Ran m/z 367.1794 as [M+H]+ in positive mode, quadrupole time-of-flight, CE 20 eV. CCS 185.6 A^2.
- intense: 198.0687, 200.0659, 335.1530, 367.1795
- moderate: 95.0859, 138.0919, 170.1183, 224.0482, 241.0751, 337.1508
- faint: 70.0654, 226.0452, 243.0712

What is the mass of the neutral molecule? 366.1710. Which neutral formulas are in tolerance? C18H19FN8 (+1.2 ppm), C19H27ClN2O3 (+3.0 ppm), C19H27ClF4 (-4.4 ppm); 65 CHNOPSFCl formulas within 10 ppm. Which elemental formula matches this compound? C19H27ClN2O3. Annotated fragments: 335.1530 C18H24ClN2O2+; 198.0687 C10H13ClNO+; 138.0919 C8H12NO+. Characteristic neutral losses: CH4O (methanol) to 335.1530. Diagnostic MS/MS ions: 70.0654 = pyrrolinium (proline/pyrrolidine immonium). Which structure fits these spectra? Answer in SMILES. COCCC1(CNC(=O)N2CCC(Oc3ccccc3Cl)C2)CCC1.
